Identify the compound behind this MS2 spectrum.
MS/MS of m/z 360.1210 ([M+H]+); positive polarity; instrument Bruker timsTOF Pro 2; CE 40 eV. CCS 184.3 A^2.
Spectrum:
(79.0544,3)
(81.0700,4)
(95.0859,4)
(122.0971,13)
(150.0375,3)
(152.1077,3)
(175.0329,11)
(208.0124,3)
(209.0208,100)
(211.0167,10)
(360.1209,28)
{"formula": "C18H21N3OS2", "smiles": "N#CC1(CCCSc2ncnc3sc4c(c23)CCC4)CCOCC1"}
